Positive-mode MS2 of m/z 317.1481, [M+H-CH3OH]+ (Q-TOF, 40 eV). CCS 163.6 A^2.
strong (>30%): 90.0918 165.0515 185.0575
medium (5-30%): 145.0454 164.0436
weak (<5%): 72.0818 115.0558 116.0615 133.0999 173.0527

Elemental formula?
C18H24N2O5
Output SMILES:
COc1ccc(OC)c(CC(=O)N2CCC(CN3CCOC3=O)C2)c1
